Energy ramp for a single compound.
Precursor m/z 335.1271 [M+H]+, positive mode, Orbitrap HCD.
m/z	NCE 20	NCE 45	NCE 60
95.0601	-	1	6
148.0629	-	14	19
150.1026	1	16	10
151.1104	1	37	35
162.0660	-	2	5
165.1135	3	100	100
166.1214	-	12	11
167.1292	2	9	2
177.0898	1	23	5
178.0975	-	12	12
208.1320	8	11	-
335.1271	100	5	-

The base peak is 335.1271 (C16H20ClN4O2+) when the collision energy is low and 165.1135 (C8H13N4+) when it is high.
Which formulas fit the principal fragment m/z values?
178.0975 C9H12N3O+, 166.1214 C8H14N4+, 165.1135 C8H13N4+, 151.1104 C8H13N3+, 150.1026 C8H12N3+
Suggest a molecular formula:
C16H19ClN4O2
Annotated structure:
c1(OCC(=O)NCc2cc(C)nc(N(C)C)n2)ccc(Cl)cc1
